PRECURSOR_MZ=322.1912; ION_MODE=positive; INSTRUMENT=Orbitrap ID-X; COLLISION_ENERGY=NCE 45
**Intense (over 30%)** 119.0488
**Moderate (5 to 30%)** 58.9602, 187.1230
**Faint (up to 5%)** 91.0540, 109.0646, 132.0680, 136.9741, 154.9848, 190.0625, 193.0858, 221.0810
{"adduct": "[M+H-H2O]+", "formula": "C20H25N3O2", "fragments": "187.1230 C12H15N2+, 119.0488 C8H7O+", "groups": "amide, aniline nitrogen, benzene ring", "smiles": "c1(NC(=O)CCCCCNC(=O)c2ccc(C)cc2)ccccc1N"}
